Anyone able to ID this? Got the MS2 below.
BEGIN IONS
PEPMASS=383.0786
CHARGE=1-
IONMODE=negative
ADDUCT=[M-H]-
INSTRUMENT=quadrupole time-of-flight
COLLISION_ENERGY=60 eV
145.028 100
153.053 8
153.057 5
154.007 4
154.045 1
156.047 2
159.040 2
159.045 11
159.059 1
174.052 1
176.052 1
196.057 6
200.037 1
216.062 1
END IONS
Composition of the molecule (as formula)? C18H16ClF3N2O2
Proposed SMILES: O=C(CCNC(=O)c1ccc(Cl)cc1)NCc1cccc(C(F)(F)F)c1
